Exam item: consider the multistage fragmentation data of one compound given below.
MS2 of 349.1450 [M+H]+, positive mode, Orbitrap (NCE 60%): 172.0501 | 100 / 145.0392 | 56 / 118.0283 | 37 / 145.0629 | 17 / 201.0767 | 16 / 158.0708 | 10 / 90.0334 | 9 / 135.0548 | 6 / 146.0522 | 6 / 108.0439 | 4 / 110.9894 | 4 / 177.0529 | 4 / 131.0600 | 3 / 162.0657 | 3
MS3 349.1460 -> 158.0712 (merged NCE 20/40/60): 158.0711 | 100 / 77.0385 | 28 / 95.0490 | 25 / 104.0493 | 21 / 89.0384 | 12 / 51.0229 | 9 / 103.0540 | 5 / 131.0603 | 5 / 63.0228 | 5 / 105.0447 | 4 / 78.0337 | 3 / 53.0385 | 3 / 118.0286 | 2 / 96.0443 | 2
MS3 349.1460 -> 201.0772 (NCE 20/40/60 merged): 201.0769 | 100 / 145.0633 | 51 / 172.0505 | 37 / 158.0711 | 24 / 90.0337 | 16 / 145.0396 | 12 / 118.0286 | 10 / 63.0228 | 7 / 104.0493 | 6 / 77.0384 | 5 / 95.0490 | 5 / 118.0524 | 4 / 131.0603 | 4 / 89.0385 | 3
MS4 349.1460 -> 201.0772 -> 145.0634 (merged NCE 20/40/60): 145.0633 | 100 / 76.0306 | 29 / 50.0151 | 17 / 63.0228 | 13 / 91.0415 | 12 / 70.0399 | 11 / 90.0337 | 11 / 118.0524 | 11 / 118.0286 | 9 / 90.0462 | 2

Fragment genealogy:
C20H18FN4O+ -(C10H9F)-> C10H9N4O+ -(C2H2NO)-> C8H7N3+
Formula	C20H17FN4O
Smiles	c1cc(C(=O)N2CC=C(c3ccc(F)cc3)CC2)ccc1-n1cncn1
